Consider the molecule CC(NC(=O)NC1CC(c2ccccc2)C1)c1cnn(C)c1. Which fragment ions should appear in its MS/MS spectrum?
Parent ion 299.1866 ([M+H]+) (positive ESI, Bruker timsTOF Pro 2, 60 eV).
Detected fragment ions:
mz | 70.0296 | 80.0502 | 82.0657 | 83.0609 | 91.0548 | 92.0498 | 93.0456 | 94.0533 | 109.0769 | 115.0551 | 116.0621 | 152.0826
RA | 9 | 4 | 11 | 37 | 17 | 2 | 2 | 5 | 100 | 3 | 5 | 8
assignment | C3H4NO+ | C5H6N+ | C5H8N+ | C4H7N2+ | C7H7+ | C6H6N+ | C5H5N2+ | C5H6N2+ | C6H9N2+ | C9H7+ | C9H8+ | C7H10N3O+
